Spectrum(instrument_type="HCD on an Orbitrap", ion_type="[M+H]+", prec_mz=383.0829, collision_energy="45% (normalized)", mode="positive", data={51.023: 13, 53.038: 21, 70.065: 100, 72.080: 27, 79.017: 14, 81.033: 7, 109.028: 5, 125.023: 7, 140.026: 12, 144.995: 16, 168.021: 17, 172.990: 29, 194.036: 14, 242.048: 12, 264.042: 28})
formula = C17H19ClN2O4S
smiles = c1cc(C)c(NC(=O)c2cc(S(=O)(=O)N3CCCC3)c(C)o2)cc1Cl
